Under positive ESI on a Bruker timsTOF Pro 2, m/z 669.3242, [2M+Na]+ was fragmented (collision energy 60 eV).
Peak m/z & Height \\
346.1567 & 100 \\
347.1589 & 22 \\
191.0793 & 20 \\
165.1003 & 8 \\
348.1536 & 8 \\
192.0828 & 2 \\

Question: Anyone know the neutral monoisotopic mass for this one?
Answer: 323.1667
Question: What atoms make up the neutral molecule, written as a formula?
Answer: C16H25N3O2S
Question: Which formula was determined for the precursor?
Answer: C32H50N6NaO4S2+
Question: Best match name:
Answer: 1-[1-(5-methylthiophen-2-yl)propan-2-yl]-3-[1-(2-oxopyrrolidin-1-yl)propan-2-yl]urea
Question: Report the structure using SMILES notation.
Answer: Cc1ccc(CC(C)NC(=O)NC(C)CN2CCCC2=O)s1
